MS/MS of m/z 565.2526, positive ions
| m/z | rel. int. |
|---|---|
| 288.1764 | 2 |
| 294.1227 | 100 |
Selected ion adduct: [2M+Na]+. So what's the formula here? C15H17N3O2. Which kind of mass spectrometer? Bruker timsTOF Pro 2. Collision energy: 20 eV. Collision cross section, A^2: 229.5.
